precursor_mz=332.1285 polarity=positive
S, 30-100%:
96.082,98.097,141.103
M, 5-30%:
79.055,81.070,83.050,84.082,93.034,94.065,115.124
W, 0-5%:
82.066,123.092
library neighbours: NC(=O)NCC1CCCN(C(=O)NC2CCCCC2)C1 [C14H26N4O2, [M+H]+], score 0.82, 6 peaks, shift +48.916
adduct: [M+H]+
candidate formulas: C13H21N3O5S (+3.1 ppm), C16H17F4NO2 (+5.1 ppm), C19H14FN5 (-6.3 ppm); 61 CHNOPSFCl formulas within 10 ppm
formula: C13H21N3O5S
groups: carboxylic acid; amide; sulfonamide; piperidine
smiles: C(NS(N)(=O)=O)C1CCCN(C(=O)C2(C(=O)O)CC=CC2)C1
instrument: Bruker timsTOF Pro 2
collision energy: 60 eV
ccs: 167.8
